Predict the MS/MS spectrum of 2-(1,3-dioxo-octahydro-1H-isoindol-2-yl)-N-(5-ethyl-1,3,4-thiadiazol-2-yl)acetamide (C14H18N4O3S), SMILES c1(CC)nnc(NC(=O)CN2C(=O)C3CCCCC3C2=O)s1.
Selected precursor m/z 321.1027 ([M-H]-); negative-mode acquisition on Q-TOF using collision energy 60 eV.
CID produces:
- ABUNDANT (over 30%): 152.0718 [C8H10NO2-]
- LESS ABUNDANT (5 to 30%): 121.0294 [C7H5O2-], 149.0609 [C9H9O2-], 164.0718 [C9H10NO2-], 192.0665 [C10H10NO3-], 234.0879
- LOW ABUNDANCE (up to 5%): 98.0358, 148.0771 [C9H10NO-]
